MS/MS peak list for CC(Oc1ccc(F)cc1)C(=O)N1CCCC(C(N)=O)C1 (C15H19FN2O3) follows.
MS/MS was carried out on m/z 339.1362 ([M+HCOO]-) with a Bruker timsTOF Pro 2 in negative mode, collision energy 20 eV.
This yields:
111.0248	936	C6H4FO-
127.0853	65
293.0626	23
293.1316	999	C15H18FN2O3-
